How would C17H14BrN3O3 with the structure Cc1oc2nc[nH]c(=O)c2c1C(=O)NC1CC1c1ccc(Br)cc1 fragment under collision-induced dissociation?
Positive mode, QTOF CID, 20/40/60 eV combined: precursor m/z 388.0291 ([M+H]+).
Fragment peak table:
Strong (> 30 %): 177.030 [C8H5N2O3+]. Medium (5–30 %): 115.055 [C9H7+], 116.062 [C9H8+], 122.024, 150.019, 194.981 [C9H8Br+], 370.019 [C17H13BrN3O2+], 388.029 [C17H15BrN3O3+].
CCS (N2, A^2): 187.7
